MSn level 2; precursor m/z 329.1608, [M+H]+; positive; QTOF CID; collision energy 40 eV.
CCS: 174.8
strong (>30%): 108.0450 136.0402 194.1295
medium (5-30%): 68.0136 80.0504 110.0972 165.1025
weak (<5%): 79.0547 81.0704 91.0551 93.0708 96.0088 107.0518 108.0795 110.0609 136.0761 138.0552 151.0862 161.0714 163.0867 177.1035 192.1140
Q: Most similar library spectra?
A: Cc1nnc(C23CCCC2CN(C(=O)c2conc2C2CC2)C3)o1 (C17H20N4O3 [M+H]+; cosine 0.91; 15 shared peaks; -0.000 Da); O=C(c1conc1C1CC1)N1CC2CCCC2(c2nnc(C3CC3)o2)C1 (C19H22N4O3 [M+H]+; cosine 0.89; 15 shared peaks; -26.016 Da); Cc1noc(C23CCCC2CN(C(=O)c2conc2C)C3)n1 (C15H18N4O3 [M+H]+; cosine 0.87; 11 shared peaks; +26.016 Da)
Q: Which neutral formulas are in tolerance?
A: C17H20N4O3 (-0.1 ppm), C15H22F2N4S (+0.6 ppm), C16H24O7 (+4.0 ppm), C13H24N6S2 (+9.6 ppm); 44 CHNOPSFCl formulas within 10 ppm
Q: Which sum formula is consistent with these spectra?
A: C17H20N4O3
Q: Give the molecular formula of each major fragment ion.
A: 194.1295 C10H16N3O+, 165.1025 C9H13N2O+, 136.0402 C7H6NO2+, 110.0972 C7H12N+, 108.0450 C6H6NO+, 96.0088 C4H2NO2+, 80.0504 C5H6N+, 68.0136 C3H2NO+
Q: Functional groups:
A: amide; pyrrolidine
Q: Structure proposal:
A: Cc1noc(C23CCCC2CN(C(=O)c2conc2C2CC2)C3)n1
